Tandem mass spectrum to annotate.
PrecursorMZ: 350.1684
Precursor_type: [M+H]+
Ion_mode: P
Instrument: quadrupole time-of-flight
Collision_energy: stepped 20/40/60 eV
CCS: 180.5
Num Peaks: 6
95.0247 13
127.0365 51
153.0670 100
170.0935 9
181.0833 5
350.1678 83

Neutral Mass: 349.1602
Formula: C18H21F2N3O2
Groups: amide; methoxy; benzene ring; pyrazole; aryl fluoride
Smiles: COCCn1ccc(C(=O)NCC2(c3c(F)cccc3F)CCC2)n1
